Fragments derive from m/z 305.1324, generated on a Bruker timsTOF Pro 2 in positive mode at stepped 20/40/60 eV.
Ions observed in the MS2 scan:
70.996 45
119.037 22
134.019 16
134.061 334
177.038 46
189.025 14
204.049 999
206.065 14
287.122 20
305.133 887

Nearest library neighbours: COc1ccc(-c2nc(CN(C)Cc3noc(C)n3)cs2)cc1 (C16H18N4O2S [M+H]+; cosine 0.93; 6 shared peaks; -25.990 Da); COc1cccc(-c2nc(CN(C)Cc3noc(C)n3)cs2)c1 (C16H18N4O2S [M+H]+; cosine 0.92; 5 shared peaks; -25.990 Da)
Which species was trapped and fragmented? [M+H]+
Give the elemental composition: C16H20N2O2S
What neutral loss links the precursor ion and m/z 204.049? C5H11NO
Top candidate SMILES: c1(-c2ccc(OC)cc2)nc(CN2CCC(O)CC2)cs1
